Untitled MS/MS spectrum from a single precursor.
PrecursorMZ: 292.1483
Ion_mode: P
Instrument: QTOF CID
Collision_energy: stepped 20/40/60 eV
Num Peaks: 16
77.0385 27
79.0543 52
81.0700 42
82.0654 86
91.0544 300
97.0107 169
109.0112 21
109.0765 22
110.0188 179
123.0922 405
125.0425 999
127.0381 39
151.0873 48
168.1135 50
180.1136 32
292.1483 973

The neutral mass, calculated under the [M+H]+ assumption, is 292.1483 - 1.0073 = 291.1410 Da.
Of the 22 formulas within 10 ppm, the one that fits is C15H21N3OS (+1.7 ppm, RDBE 7).
With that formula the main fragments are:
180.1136 C9H14N3O+, loss of C6H8S
168.1135 C8H14N3O+, loss of C7H8S
151.0873 C8H11N2O+, loss of C7H11NS
125.0425 C7H9S+, loss of C8H13N3O
123.0922 C7H11N2+, loss of C8H11NOS
110.0188 C6H6S+, loss of C9H16N3O
97.0107 C5H5S+, loss of C10H17N3O
Substructures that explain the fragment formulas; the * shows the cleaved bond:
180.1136 *CNC(=O)Cc1c(C)nn(C)c1C
168.1135 *NC(=O)Cc1c(C)nn(C)c1C
151.0873 *C(=O)Cc1c(C)nn(C)c1C
125.0425 *Cc1ccc(CC)s1
Correct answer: CCc1ccc(CNC(=O)Cc2c(C)nn(C)c2C)s1 with formula C15H21N3OS
